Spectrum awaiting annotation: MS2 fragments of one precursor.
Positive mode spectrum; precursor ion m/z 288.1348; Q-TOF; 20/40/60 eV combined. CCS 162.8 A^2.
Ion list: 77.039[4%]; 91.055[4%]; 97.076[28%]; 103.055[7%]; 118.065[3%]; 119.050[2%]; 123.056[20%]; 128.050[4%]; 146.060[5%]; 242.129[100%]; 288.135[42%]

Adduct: [M+H]+
Neutral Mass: 287.1270
Precursor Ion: C15H18N3O3+
Fragments: 242.129 C14H16N3O+; 123.056 C6H7N2O+; 97.076 C5H9N2+
Neutral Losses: CH2O2 (formic acid (or H2O + CO)) to 242.129
Diagnostic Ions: 91.055 = benzyl/tropylium; 77.039 = phenyl
Formula: C15H17N3O3
Rdbe: 9
Groups: carboxylic acid, amide, benzene ring, pyrazole
Smiles: Cc1cc(C(=O)Nc2cccc(C(C)C(=O)O)c2)n(C)n1
Name: 2-[3-(1,3-dimethyl-1H-pyrazole-5-amido)phenyl]propanoic acid
